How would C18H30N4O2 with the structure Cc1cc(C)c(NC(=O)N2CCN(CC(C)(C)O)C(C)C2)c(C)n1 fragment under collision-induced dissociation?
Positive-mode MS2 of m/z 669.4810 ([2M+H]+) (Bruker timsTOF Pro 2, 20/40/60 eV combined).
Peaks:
mz,intensity,formula
155.1546,15,C9H19N2+
163.0878,100,C9H11N2O+
173.1655,56,C9H21N2O+
335.2458,79,C18H31N4O2+
